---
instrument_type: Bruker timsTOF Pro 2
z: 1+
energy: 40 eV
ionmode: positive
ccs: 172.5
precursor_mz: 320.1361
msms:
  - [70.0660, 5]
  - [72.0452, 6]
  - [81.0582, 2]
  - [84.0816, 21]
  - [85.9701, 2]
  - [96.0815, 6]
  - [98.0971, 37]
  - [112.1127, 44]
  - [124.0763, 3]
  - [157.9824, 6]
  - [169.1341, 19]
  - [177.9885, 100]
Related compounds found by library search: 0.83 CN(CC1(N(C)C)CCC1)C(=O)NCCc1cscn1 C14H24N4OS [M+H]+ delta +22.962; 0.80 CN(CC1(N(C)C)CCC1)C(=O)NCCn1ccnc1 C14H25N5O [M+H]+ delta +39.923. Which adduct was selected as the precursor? [M+H]+. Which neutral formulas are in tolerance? C12H19F2N5OS (+3.1 ppm), C13H22ClN3O4 (-3.3 ppm), C12H14FN9O (-5.4 ppm), C13H21NO8 (+6.6 ppm); 40 CHNOPSFCl formulas within 10 ppm. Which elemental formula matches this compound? C12H19F2N5OS. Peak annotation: 177.9885 C4H2F2N3OS+; 169.1341 C9H17N2O+; 157.9824 C4HFN3OS+; 112.1127 C7H14N+; 98.0971 C6H12N+; 96.0815 C6H10N+; 84.0816 C5H10N+; 72.0452 C3H6NO+. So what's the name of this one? 1-[5-(difluoromethyl)-1,3,4-thiadiazol-2-yl]-3-{[1-(dimethylamino)cyclobutyl]methyl}-3-methylurea. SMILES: CN(CC1(N(C)C)CCC1)C(=O)Nc1nnc(C(F)F)s1.
